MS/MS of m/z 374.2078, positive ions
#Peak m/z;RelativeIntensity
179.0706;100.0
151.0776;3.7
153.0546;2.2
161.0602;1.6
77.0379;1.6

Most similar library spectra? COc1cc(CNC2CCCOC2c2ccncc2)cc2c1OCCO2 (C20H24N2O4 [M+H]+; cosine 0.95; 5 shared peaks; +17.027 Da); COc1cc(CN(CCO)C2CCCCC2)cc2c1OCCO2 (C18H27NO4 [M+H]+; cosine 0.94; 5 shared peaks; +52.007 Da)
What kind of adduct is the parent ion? [M+H]+
Formula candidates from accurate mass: C20H27N3O4 (+1.0 ppm), C14H33Cl2N5O2 (-1.6 ppm), C17H28FN3O5 (-2.1 ppm), C18H32NO5P (-3.4 ppm), C14H29F2N3O6 (-5.1 ppm); 54 CHNOPSFCl formulas within 10 ppm
Formula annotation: C20H27N3O4
Fragment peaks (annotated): 179.0706 C10H11O3+
Structure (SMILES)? CCn1nccc1C1OCCC1CNCc1cc(OC)c2c(c1)OCCO2
MS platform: Bruker timsTOF Pro 2
Which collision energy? 40 eV
CCS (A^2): 191.8
